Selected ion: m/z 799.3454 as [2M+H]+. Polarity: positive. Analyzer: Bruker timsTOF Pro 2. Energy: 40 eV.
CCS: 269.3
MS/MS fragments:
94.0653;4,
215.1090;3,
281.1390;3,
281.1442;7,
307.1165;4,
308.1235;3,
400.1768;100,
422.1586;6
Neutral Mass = 399.1695
Precursor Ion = C46H43N10O4+
Formula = C23H21N5O2
Rdbe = 16
Groups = amide, urea, benzene ring, pyrazole
Smiles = n1(CC(=O)Nc2cc(NC(=O)Nc3ccccc3)ccc2C)cc2ccccc2n1
